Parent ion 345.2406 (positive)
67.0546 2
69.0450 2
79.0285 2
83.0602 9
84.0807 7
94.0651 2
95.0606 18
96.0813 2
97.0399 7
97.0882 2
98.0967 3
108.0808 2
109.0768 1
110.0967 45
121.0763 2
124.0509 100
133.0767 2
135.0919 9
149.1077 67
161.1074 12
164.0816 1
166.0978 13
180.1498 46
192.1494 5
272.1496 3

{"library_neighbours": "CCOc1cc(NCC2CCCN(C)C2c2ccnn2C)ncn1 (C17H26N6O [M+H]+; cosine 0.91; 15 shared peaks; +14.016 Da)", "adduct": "[M+H]+", "neutral_mass": "344.2325", "formula": "C18H28N6O", "fragments": "180.1498 C10H18N3+; 166.0978 C8H12N3O+; 161.1074 C10H13N2+; 149.1077 C9H13N2+; 135.0919 C8H11N2+; 124.0509 C5H6N3O+; 110.0967 C7H12N+; 95.0606 C5H7N2+", "diagnostic_ions": "84.0807 = tetrahydropyridinium (piperidine type)", "rdbe": "8", "smiles": "C1CCC(CNc2nccnc2OC(C)C)C(c2ccnn2C)N1C", "instrument": "Bruker timsTOF Pro 2", "collision_energy": "40 eV", "ccs": "183.5"}
